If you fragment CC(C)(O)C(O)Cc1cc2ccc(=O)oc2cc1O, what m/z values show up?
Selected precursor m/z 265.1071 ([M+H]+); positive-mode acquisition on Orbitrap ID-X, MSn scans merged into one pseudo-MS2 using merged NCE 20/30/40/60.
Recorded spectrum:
65.0385 ... 0.075 | 68.9970 ... 0.042 | 91.0541 ... 0.128 | 103.0541 ... 0.029 | 119.0490 ... 0.047 | 120.0569 ... 0.033 | 147.0440 ... 0.172 | 148.0518 ... 0.160 | 175.0390 ... 0.243 | 176.0469 ... 0.305 | 213.0547 ... 0.052 | 214.0625 ... 0.040 | 229.0861 ... 0.346 | 247.0966 ... 1.000 | 265.1071 ... 0.398
